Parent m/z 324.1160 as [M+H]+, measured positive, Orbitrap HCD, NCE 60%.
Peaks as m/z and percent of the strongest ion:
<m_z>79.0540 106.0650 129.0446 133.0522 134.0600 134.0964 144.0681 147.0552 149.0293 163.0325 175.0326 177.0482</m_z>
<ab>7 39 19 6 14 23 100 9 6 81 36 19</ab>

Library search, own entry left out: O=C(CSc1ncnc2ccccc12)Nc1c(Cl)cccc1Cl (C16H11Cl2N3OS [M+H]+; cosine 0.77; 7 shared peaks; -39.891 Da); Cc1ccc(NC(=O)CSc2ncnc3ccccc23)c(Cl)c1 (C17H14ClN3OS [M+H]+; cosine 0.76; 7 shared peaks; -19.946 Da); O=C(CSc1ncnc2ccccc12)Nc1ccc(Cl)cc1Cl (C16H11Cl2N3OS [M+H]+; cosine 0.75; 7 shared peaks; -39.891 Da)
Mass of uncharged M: 323.1092
Which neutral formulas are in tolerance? C18H17N3OS (-1.6 ppm), C13H17F4N3S (+2.5 ppm), C12H22ClF4NS (-3.2 ppm), C10H16ClF2N7O (+4.4 ppm); 25 CHNOPSFCl formulas within 5 ppm
Suggest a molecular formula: C18H17N3OS
Best-matching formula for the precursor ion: C18H18N3OS+
Substructure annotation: amide, thioether, benzene ring, pyrimidine
What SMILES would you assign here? n1cnc2ccccc2c1SCC(=O)Nc1ccc(CC)cc1
